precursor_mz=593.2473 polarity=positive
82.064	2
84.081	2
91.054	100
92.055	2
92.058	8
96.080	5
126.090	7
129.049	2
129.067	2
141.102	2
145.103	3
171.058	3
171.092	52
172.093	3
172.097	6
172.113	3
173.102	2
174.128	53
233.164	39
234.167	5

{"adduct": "[2M+H]+", "formula": "C14H20N2O3S", "diagnostic_ions": "91.054 = benzyl/tropylium, 84.081 = tetrahydropyridinium (piperidine type)", "rdbe": "6", "smiles": "CC(=O)NC1CCCN(S(=O)(=O)Cc2ccccc2)C1", "instrument": "Bruker timsTOF Pro 2", "collision_energy": "60 eV", "ccs": "237.3"}
